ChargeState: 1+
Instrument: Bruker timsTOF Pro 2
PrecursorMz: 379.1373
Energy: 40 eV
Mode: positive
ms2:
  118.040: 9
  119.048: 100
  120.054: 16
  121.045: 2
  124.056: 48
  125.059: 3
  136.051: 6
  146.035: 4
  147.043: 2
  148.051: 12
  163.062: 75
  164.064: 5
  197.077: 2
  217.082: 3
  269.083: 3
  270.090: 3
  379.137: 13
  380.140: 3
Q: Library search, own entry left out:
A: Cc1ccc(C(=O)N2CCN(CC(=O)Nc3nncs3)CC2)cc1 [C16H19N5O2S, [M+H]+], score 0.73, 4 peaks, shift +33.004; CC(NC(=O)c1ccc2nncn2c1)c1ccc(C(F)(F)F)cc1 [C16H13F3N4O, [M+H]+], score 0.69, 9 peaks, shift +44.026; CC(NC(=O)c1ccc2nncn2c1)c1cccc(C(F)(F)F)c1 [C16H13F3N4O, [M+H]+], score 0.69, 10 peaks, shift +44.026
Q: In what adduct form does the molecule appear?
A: [M+H]+
Q: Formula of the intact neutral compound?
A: C21H16F2N4O
Q: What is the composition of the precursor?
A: C21H17F2N4O+
Q: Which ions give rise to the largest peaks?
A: 163.062 C7H7N4O+, 148.051 C7H6N3O+, 124.056 C7H7FN+
Q: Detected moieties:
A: amide; benzene ring; pyridine; imidazole; aryl fluoride
Q: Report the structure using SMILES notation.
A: O=C(NC(Cc1cccc(F)c1)c1cccc(F)c1)c1cnc2[nH]cnc2c1
